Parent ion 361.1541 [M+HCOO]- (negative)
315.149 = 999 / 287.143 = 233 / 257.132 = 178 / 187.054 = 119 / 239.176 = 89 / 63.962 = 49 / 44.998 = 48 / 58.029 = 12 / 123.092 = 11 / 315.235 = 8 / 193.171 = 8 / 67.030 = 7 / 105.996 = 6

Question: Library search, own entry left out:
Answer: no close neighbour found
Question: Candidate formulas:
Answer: C16H20F4N2 (-1.2 ppm), C15H25ClN2O3 (+1.7 ppm), C13H24N4O3S (-3.2 ppm); 17 CHNOPSFCl formulas within 5 ppm
Question: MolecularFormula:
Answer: C13H24N4O3S
Question: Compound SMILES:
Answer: CCC(CC)C1CC(NS(=O)(=O)c2cn(C)nn2)CCO1
Question: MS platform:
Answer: Orbitrap ID-X
Question: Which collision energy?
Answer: 20% (normalized)
